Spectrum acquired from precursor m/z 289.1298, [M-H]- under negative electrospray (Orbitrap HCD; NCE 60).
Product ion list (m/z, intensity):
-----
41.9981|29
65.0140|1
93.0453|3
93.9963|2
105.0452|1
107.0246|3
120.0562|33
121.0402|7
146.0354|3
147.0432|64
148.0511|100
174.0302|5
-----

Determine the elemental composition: C14H18N4O3. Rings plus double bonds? 8. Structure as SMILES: O=C(CN1CCCC1CO)Nc1ccc2[nH]c(=O)[nH]c2c1.
